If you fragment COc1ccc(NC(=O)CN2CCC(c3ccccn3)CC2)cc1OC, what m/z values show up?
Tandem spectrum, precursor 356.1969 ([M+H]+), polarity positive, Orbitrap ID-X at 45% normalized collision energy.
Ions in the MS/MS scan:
175.1231:100[C11H15N2+] 147.0915:3[C9H11N2+] 146.0963:10[C10H12N+] 144.0807:4[C10H10N+] 132.0806:45[C9H10N+] 118.0649:3[C8H8N+] 96.0805:5[C6H10N+] 94.0649:2[C6H8N+] 70.0648:20[C4H8N+]
